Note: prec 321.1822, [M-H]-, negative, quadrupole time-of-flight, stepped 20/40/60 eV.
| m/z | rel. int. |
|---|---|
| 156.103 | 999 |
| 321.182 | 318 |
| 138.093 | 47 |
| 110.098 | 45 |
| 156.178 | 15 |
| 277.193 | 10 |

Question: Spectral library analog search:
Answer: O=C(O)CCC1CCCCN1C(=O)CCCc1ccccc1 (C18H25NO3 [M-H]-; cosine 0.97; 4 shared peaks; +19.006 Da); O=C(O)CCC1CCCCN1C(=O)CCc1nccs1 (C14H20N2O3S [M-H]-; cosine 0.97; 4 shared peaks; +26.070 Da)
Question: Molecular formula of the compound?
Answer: C17H26N2O4
Question: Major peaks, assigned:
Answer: 156.103 C8H14NO2-, 138.093 C8H12NO-, 110.098 C7H12N-
Question: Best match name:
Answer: 3-{1-[3-(3,5-dimethyl-1,2-oxazol-4-yl)butanoyl]piperidin-2-yl}propanoic acid
Question: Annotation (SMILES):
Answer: Cc1noc(C)c1C(C)CC(=O)N1CCCCC1CCC(=O)O
